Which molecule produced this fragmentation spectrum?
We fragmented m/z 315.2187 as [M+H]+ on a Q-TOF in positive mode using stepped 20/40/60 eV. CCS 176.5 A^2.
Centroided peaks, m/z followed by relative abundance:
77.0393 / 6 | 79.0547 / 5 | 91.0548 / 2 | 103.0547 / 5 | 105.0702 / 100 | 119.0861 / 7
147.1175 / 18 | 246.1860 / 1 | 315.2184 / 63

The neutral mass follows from [M+H]+ as 315.2187 - 1.0073 = 314.2114 Da.
Formula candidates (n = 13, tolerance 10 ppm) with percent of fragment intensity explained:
C15H27FN4O2 -1.2 ppm, 96%
C18H26N4O +2.4 ppm, 100%
C11H23FN10 +7.3 ppm, 99%
Fragment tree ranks C18H26N4O first (+2.4 ppm, RDBE 8).
Peak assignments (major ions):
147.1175 C11H15+, loss of C7H12N4O
119.0861 C9H11+, loss of C9H16N4O
105.0702 C8H9+, loss of C10H18N4O
103.0547 C8H7+, loss of C10H20N4O
79.0547 C6H7+, loss of C12H20N4O
77.0393 C6H5+, loss of C12H22N4O; phenyl
The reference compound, CC(C)Cc1ccccc1CN1CCC(O)(Cn2ccnn2)C1, has the formula C18H26N4O.
